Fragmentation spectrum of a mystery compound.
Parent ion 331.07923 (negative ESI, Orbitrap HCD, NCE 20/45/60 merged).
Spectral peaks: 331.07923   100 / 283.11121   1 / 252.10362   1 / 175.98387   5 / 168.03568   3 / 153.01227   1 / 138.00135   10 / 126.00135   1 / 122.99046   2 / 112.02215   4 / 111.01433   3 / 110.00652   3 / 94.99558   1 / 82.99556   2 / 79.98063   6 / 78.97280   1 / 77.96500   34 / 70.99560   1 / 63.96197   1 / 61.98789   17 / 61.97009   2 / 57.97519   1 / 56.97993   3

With [M-H]- as the ion type, we get M = 331.07923 + 1.0073 = 332.0865.
The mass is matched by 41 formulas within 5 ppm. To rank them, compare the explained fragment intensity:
C13H20N2O4S2 +0.2 ppm, 99%
C8H15F3N6O3S -4.0 ppm, 98%
C12H18FN4O2PS -2.1 ppm, 84%
Tie-break: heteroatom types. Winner C13H20N2O4S2 (+0.2 ppm, RDBE 5); runner-up C8H15F3N6O3S needs more element kinds.
Fragments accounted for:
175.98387 C5H6NO2S2-, loss of C8H13NO2
79.98063 H2NO2S-, loss of C13H17NO2S
77.96500 NO2S-, loss of C13H19NO2S
Which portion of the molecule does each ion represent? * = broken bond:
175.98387 *c1sc(S(N)(=O)=O)cc1C
79.98063 *S(N)(=O)=O
77.96500 *S(N)(=O)=O
Annotation: Cc1cc(S(N)(=O)=O)sc1C(=O)N(C)CC1CCCOC1, C13H20N2O4S2
Remember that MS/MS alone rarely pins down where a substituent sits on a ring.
